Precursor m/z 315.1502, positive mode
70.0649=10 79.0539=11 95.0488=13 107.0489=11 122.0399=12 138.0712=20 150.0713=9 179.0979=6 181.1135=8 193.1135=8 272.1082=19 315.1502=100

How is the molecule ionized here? [M+H]+. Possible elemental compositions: C18H19FN2O2 (-0.4 ppm), C10H23FN4O4S (+1.7 ppm), C12H25Cl2FN4 (-3.5 ppm); 21 CHNOPSFCl formulas within 5 ppm. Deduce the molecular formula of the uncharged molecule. C18H19FN2O2. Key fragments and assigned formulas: 272.1082 C16H15FNO2+, 138.0712 C8H9FN+, 95.0488 C6H7O+. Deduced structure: Fc1ccccc1N1CCN(C(=O)COc2ccccc2)CC1. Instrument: Orbitrap ID-X, MSn scans merged into one pseudo-MS2. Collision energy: merged NCE 15/20/30/40/60.
